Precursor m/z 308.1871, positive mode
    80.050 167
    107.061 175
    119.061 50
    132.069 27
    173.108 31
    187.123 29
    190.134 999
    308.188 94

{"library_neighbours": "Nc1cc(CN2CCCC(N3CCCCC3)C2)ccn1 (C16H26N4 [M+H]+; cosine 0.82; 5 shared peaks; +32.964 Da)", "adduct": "[M+H]+", "formula": "C18H21N5", "precursor_ion": "C18H22N5+", "name": "4-{[2-(1H-1,3-benzodiazol-2-yl)piperidin-1-yl]methyl}pyridin-2-amine", "smiles": "N1(Cc2ccnc(N)c2)CCCCC1c1nc2ccccc2[nH]1", "instrument": "Bruker timsTOF Pro 2", "collision_energy": "stepped 20/40/60 eV", "ccs": "170.3"}
